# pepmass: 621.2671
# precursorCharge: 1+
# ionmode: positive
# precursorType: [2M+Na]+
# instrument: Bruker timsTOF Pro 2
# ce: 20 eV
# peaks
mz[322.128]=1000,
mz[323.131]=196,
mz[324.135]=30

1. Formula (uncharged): C15H17N5O2
